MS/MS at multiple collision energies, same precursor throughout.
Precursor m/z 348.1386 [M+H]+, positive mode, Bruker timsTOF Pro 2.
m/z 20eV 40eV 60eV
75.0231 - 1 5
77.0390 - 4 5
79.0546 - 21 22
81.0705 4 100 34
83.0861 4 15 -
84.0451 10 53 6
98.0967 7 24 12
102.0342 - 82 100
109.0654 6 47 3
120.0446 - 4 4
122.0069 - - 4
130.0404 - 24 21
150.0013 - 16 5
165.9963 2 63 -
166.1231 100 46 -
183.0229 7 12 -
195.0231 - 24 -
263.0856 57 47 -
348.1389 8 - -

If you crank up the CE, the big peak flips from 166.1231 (C10H16NO+) to 102.0342 (C7H4N+).
Which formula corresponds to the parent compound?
C17H21N3O3S
Structure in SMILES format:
C=CCNC(=O)C1(NS(=O)(=O)c2ccc(C#N)cc2)CCCCC1
